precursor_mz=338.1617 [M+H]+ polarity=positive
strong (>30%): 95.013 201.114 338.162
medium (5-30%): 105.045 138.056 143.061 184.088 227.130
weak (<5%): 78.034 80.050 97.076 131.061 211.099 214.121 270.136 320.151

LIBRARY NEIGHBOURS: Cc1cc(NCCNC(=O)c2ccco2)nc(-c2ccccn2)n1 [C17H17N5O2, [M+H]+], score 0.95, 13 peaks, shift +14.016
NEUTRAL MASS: 337.1539
FORMULA: C18H19N5O2
FRAGMENTS: 201.114 C11H13N4+; 138.056 C7H8NO2+; 95.013 C5H3O2+
GROUPS: amide, pyridine, furan, pyrimidine
SMILES: Cc1nc(-c2ccccn2)nc(NCCNC(=O)c2ccco2)c1C
INSTRUMENT: Bruker timsTOF Pro 2
COLLISION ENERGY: stepped 20/40/60 eV
CCS: 183.0
